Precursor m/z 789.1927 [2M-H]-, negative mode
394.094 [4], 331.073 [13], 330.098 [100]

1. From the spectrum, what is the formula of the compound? C19H19F2NO4S
2. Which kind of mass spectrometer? Bruker timsTOF Pro 2
3. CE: 40 eV
4. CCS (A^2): 254.3
